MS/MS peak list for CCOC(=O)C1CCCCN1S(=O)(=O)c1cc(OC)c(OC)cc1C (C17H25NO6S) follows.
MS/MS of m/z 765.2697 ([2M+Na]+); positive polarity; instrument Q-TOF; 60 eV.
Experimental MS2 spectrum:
151.076   17
164.038   3
167.070   6
192.068   3
215.038   12
298.111   20
394.130   100
